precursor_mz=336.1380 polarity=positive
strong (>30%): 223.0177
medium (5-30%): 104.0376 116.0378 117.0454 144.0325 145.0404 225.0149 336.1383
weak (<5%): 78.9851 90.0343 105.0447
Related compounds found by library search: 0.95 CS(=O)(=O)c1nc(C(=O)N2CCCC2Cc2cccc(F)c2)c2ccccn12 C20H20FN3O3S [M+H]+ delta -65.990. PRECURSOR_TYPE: [M+H]+. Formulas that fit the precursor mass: C16H21N3O3S (+1.1 ppm), C13H25ClF3NOS (+2.9 ppm), C17H14FN7 (+3.7 ppm), C13H20ClF2N5O (-5.1 ppm), C9H21F3N5O3P (-8.0 ppm); 56 CHNOPSFCl formulas within 10 ppm. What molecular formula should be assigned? C16H21N3O3S. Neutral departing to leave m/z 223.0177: C7H15N. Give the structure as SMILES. CC(C)C1CCCN1C(=O)c1nc(S(C)(=O)=O)n2ccccc12. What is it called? 1-{3-methanesulfonylimidazo[1,5-a]pyridine-1-carbonyl}-2-(propan-2-yl)pyrrolidine. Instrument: Bruker timsTOF Pro 2. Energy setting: 20/40/60 eV combined. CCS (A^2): 178.1.
